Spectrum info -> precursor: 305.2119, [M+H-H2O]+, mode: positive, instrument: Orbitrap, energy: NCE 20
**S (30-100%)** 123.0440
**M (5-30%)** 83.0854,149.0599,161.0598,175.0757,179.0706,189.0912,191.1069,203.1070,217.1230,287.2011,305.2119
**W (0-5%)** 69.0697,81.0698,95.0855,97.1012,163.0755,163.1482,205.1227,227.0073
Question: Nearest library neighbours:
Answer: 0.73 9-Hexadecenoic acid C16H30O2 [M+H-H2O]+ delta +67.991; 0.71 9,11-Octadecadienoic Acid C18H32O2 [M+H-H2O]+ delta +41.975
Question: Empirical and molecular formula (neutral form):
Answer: C19H30O4
Question: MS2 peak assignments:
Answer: 287.2011 C19H27O2+; 189.0912 C12H13O2+; 123.0440 C7H7O2+
Question: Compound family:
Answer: Lipids and lipid-like molecules > Fatty Acyls > Fatty alcohols
Question: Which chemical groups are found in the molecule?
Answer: ketone; phenol; alcohol; benzene ring; long alkyl chain
Question: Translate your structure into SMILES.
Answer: CC(O)CCCCCCCCCC(=O)Cc1cc(O)cc(O)c1
Question: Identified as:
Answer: 1-(3,5-dihydroxyphenyl)-12-hydroxytridecan-2-one
